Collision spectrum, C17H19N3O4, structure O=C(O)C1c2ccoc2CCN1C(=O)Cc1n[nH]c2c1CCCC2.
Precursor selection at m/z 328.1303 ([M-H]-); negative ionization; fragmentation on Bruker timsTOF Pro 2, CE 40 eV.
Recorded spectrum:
strong (>30%): 135.0930 161.0725
medium (5-30%): 107.0619 133.0778 166.0505
weak (<5%): 105.0704
